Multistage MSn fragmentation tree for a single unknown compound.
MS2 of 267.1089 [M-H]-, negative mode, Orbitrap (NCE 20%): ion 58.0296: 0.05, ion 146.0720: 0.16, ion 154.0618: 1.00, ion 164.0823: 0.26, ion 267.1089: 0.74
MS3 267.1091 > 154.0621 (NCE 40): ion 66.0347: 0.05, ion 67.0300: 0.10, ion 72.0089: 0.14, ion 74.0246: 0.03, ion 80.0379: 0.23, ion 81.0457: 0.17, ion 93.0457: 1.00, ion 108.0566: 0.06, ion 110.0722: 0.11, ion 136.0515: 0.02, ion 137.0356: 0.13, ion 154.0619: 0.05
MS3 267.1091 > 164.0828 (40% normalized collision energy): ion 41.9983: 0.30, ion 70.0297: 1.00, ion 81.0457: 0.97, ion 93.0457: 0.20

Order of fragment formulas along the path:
C11H15N4O4- -(C5H7NO2)-> C6H8N3O2-
C11H15N4O4- -(C3H5NO3)-> C8H10N3O-
Provide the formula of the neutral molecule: C11H16N4O4
Class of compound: Peptidomimetics / Hybrid peptides
Connectivity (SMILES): CC(=O)NCCC(=O)NC(Cc1cnc[nH]1)C(=O)O
Name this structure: Acetylcarnosine
